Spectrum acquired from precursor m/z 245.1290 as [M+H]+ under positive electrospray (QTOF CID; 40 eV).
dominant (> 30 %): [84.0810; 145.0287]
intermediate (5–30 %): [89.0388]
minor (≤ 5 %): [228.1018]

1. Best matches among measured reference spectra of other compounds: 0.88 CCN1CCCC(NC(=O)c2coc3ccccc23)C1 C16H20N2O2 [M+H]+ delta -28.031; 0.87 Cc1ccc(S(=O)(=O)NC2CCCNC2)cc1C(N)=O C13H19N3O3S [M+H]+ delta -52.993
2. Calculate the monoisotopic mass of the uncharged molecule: 244.1212
3. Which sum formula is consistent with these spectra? C14H16N2O2
4. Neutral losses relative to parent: H3N (ammonia) to 228.1018
5. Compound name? N-(piperidin-3-yl)-1-benzofuran-2-carboxamide
6. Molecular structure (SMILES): O=C(NC1CCCNC1)c1cc2ccccc2o1
